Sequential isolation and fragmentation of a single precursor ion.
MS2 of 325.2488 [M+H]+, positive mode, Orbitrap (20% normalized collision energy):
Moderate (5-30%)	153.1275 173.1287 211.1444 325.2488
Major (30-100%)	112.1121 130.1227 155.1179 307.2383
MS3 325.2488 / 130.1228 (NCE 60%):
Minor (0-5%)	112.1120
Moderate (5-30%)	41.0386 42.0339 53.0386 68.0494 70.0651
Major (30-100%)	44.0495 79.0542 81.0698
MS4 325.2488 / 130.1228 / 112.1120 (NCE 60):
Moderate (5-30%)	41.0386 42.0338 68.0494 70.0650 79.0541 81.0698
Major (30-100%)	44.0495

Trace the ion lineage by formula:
C18H33N2O3+, minus C11H17NO2 gives C7H16NO+, minus H2O gives C7H14N+
Suggest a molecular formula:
C18H32N2O3
Inferred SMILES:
CN(CC1(O)CCCC1)C(=O)NC1CCOC2(CCCCC2)C1
